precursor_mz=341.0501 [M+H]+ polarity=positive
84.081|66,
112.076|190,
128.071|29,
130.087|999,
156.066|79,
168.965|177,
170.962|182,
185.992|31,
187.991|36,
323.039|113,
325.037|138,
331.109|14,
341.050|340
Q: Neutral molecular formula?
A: C14H17BrN2O3
Q: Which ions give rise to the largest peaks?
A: 323.039 C14H16BrN2O2+, 185.992 C7H9BrN+, 168.965 C7H6Br+, 156.066 C7H10NO3+, 130.087 C6H12NO2+, 112.076 C6H10NO+, 84.081 C5H10N+
Q: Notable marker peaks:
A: 84.081 = tetrahydropyridinium (piperidine type)
Q: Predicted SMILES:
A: O=C(O)C1CCCN(C(=O)NCc2ccccc2Br)C1
Q: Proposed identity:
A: (3S)-1-{[(2-bromophenyl)methyl]carbamoyl}piperidine-3-carboxylic acid
Q: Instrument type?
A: Bruker timsTOF Pro 2
Q: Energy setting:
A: 20 eV
Q: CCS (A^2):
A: 164.6
